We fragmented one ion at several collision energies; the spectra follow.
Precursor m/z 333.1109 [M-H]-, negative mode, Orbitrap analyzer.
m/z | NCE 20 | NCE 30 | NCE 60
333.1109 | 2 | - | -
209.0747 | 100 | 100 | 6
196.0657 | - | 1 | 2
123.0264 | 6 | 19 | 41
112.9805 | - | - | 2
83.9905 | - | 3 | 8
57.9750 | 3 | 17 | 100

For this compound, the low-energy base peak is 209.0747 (C10H13N2OS-) and the high-energy base peak is 57.9750 (CNS-).
{"fragments": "209.0747 C10H13N2OS-; 57.9750 CNS-", "formula": "C17H22N2OS2", "smiles": "O=C1C(CSCc2ccccc2)NC(=S)N1C1CCCCC1"}
